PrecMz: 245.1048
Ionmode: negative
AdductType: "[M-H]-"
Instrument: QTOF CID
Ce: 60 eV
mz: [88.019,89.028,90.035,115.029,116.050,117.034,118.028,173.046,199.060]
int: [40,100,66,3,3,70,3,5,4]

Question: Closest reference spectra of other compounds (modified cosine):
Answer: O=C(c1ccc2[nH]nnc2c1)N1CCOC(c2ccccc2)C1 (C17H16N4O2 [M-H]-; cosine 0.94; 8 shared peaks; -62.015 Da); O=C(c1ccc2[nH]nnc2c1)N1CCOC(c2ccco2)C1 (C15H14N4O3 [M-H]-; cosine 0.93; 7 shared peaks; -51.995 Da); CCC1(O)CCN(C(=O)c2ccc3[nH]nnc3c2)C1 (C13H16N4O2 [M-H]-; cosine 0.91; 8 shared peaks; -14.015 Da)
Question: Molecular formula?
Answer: C12H14N4O2
Question: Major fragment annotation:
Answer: 173.046 C8H5N4O-
Question: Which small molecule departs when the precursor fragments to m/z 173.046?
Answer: C4H8O
Question: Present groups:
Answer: amide, benzene ring, morpholine
Question: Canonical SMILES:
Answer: CC1COCCN1C(=O)c1ccc2[nH]nnc2c1
Question: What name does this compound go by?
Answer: 5-(3-methylmorpholine-4-carbonyl)-1H-1,2,3-benzotriazole
